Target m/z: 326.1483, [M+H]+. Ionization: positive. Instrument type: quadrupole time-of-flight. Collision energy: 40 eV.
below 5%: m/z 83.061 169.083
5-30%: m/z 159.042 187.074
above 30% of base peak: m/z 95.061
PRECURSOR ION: C16H19F3N3O+
FORMULA: C16H18F3N3O
RDBE: 8
SMILES: Cn1cc(CNC(=O)C(C)(C)c2cccc(C(F)(F)F)c2)cn1
